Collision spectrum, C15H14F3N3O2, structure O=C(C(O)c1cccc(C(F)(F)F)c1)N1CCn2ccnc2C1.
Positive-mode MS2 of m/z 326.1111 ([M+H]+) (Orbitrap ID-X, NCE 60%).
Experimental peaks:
tall (above 30% of base peak): 81.0447 [C4H5N2+] / 122.0713 [C6H8N3+] / 124.0870 [C6H10N3+] / 159.0418 [C8H6F3+]. medium (5-30%): 44.0495 [C2H6N+] / 56.0495 [C3H6N+] / 68.0494 [C4H6N+] / 69.0447 [C3H5N2+] / 82.0525 [C4H6N2+] / 83.0603 [C4H7N2+] / 95.0604 [C5H7N2+] / 96.0682 [C5H8N2+] / 107.0604 [C6H7N2+] / 109.0396 / 109.0761 [C6H9N2+] / 123.0792 [C6H9N3+] / 127.0354 [C7H5F2+] / 152.0819 [C7H10N3O+] / 155.0304 [C8H5F2O+] / 157.0460 [C8H7F2O+].
